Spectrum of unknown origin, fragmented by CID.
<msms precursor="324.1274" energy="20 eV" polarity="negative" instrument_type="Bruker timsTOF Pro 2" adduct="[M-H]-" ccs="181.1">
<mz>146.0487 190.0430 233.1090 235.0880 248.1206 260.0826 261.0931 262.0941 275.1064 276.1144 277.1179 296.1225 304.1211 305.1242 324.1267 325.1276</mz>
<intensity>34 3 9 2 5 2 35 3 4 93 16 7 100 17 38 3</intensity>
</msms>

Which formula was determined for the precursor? C17H15FN5O-. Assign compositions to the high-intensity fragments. 304.1211 C17H14N5O-. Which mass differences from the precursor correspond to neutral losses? FH (hydrogen fluoride) to 304.1211. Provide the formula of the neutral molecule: C17H16FN5O. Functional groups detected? amide; benzene ring; aryl fluoride. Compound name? 4-ethyl-N-[2-fluoro-5-(5-methyl-1H-1,2,3,4-tetrazol-1-yl)phenyl]benzamide. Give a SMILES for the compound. CCc1ccc(C(=O)Nc2cc(-n3nnnc3C)ccc2F)cc1.
